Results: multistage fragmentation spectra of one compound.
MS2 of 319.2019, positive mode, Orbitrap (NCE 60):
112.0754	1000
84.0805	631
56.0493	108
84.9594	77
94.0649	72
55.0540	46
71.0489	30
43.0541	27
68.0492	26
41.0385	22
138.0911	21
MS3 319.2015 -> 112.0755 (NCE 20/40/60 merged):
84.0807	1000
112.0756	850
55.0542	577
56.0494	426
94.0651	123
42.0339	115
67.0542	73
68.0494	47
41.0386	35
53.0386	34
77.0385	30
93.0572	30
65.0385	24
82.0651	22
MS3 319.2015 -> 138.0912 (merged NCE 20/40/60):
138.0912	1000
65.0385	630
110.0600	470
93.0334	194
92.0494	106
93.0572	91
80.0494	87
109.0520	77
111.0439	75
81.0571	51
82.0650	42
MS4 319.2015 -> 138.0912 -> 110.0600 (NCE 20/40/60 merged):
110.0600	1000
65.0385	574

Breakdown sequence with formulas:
C18H27N2O3+ -(C12H17NO2)-> C6H10NO+
C18H27N2O3+ -(C10H15NO2)-> C8H12NO+ -(C2H4)-> C6H8NO+
Question: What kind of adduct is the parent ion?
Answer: [M+H]+
Question: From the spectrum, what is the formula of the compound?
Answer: C18H26N2O3
Question: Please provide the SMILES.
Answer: CCCC(=O)N1CCC(C(=O)Nc2ccc(OCC)cc2)CC1
